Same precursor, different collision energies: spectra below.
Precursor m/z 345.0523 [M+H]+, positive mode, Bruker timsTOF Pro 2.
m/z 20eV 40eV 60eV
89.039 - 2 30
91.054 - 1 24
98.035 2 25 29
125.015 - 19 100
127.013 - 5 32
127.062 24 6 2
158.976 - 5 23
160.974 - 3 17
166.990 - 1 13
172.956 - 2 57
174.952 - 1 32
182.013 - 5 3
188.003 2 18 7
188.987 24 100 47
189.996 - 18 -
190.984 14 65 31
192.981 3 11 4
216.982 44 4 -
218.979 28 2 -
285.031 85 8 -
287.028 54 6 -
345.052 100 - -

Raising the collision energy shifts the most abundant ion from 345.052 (C13H15Cl2N4O3+) to 125.015 (C7H6Cl+).
Exercise: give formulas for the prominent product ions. 285.031 C11H11Cl2N4O+; 216.982 C9H7Cl2O2+; 188.987 C8H7Cl2O+; 188.003 C8H8Cl2N+; 172.956 C7H3Cl2O+; 166.990 C8H4ClO2+; 158.976 C7H5Cl2+; 127.062 C4H7N4O+. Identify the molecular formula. C13H14Cl2N4O3. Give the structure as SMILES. COC(=O)C(c1ccc(Cl)c(Cl)c1)N(C)Cc1nc(=O)[nH][nH]1.
